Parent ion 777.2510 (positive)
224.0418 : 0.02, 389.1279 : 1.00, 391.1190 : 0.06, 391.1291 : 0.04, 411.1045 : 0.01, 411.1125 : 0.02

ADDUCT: [2M+H]+
NEUTRAL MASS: 388.1205
FORMULA: C18H20N4O4S
INSTRUMENT: Bruker timsTOF Pro 2
COLLISION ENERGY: 40 eV
CCS: 259.3
